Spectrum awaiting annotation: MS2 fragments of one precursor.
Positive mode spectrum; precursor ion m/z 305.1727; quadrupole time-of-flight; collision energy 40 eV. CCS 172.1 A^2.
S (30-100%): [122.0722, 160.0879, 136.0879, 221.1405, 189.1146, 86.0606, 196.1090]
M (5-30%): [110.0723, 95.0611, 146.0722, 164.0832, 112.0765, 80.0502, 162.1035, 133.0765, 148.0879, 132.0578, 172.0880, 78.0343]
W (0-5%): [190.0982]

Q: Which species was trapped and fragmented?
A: [M+H]+
Q: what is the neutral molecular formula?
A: C14H20N6O2
Q: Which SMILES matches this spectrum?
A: COC1CC(c2nc(C3CC3)n[nH]2)N(Cc2noc(C)n2)C1
